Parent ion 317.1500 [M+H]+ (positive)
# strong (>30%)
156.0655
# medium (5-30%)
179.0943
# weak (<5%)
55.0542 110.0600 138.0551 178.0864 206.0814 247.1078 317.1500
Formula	C17H20N2O4
Smiles	CCCc1nc(C(=O)N2CC(C)Oc3ccc(OC)cc32)co1
Instrument	Orbitrap ID-X
Collision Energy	30% (normalized)
